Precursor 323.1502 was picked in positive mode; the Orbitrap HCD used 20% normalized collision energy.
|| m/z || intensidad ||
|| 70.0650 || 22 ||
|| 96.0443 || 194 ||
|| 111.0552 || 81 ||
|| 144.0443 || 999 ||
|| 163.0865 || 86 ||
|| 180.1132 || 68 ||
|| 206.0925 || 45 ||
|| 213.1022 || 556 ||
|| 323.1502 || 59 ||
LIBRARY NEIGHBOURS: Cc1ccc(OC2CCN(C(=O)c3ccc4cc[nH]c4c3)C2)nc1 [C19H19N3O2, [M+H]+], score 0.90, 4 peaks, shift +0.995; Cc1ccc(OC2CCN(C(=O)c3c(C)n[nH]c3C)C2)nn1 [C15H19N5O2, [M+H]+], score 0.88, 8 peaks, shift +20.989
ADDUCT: [M+H]+
CANDIDATE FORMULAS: C18H18N4O2 (-0.2 ppm), C9H20FN8O2P (-0.5 ppm), C12H23ClF4N2O (-1.8 ppm), C13H18F4N4O (+3.9 ppm), C11H15FN10O (+4.6 ppm); 21 CHNOPSFCl formulas within 5 ppm
FORMULA: C18H18N4O2
FRAGMENTS: 213.1022 C13H13N2O+, 163.0865 C9H11N2O+, 144.0443 C9H6NO+, 111.0552 C5H7N2O+, 96.0443 C5H6NO+
SMILES: Cc1ccc(OC2CCN(C(=O)c3cc4ccccc4[nH]3)C2)nn1
